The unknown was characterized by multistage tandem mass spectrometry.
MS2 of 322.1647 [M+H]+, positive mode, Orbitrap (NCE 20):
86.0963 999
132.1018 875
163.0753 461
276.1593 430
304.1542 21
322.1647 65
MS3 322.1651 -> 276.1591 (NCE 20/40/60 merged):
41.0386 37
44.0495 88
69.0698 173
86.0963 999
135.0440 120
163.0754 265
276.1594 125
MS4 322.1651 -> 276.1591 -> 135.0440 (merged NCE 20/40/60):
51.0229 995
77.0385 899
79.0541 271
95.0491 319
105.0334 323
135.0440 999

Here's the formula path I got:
C17H24NO5+ -(CH2O2)-> C16H22NO3+ -(C8H15NO)-> C8H7O2+
Elemental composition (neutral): C17H23NO5. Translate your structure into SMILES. CCC(C)C(NC(=O)Cc1ccc2c(c1)OCCCO2)C(=O)O.
